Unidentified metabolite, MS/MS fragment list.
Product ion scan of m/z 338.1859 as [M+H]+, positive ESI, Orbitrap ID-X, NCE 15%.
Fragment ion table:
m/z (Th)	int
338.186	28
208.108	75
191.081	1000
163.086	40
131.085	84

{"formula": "C20H23N3O2", "groups": "amide; benzene ring", "smiles": "c1(=O)cc2c(nn1C(C)C(=O)NC1CCCc3ccccc31)CCC2"}
